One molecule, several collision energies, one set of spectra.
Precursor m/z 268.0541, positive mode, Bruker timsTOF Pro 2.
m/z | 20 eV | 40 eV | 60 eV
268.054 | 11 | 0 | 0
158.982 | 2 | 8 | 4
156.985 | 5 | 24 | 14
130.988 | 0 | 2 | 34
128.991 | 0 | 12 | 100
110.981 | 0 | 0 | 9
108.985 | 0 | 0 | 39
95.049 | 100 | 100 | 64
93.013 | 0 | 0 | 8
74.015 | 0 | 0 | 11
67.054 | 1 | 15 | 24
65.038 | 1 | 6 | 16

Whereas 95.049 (C6H7O+) is the most intense fragment under gentle conditions, 128.991 (C6H3ClF+) prevails under harsh ones.
- Adduct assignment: [M+H-H2O]+
- Major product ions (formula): 156.985 C7H3ClFO+; 128.991 C6H3ClF+; 95.049 C6H7O+; 74.015 C6H2+; 67.054 C5H7+; 65.038 C5H5+
- Neutral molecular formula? C13H13ClFNO3
- Compound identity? rac-(1R,2S)-2-(3-chloro-4-fluorobenzamido)cyclopentane-1-carboxylic acid
- Give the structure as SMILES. O=C(NC1CCCC1C(=O)O)c1ccc(F)c(Cl)c1
